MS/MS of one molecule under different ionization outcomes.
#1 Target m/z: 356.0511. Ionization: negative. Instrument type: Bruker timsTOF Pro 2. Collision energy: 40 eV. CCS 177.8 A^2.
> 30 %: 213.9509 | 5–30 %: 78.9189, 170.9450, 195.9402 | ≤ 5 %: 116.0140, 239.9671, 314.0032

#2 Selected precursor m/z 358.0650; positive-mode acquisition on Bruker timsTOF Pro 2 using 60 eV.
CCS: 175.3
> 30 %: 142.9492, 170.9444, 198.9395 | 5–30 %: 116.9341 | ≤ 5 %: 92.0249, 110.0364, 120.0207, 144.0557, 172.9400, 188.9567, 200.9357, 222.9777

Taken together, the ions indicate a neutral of 357.0584 from 356.0511 as [M-H]-; 357.0577 from 358.0650 as [M+H]+.
Q: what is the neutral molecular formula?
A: C15H20BrNO4
Q: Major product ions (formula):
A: from the [M+H]+ precursor, 198.9395 C7H4BrO2+; 170.9444 C6H4BrO+; 142.9492 C5H4Br+
Q: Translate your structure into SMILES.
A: CC(C)Oc1cc(Br)ccc1C(=O)NC(C)C(C)C(=O)O
